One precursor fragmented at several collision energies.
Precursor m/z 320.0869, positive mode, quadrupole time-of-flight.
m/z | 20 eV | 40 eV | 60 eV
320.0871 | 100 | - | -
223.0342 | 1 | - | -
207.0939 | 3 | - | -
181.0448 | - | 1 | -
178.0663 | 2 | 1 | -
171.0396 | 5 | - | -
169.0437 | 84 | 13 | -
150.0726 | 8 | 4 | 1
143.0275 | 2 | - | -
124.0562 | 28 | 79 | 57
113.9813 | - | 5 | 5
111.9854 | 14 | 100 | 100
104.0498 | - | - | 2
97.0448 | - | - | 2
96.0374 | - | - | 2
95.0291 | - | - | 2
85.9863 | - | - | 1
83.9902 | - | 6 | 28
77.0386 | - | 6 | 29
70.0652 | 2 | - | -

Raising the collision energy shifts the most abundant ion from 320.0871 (C15H15FN3O2S+) to 111.9854 (C4H2NOS+).
- Ion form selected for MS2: [M+H]+
- Label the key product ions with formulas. 124.0562 C7H7FN+; 111.9854 C4H2NOS+; 83.9902 C3H2NS+; 77.0386 C6H5+
- Best-fit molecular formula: C15H14FN3O2S
- Give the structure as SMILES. CN(C(=O)c1cscn1)C1CCN(c2ccccc2F)C1=O
